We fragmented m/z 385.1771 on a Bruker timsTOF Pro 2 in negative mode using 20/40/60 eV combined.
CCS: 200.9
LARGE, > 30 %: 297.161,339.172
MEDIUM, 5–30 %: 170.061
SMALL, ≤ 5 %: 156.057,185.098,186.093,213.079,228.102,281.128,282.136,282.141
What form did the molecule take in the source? [M+HCOO]-. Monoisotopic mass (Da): 340.1787. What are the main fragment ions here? 339.172 C20H23N2O3-, 297.161 C18H21N2O2-, 228.102 C14H14NO2-, 170.061 C11H8NO-. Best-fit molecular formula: C20H24N2O3. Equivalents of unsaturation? 10. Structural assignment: COc1ccc2cc(CNC(=O)C3CCCN(C(C)=O)C3)ccc2c1.
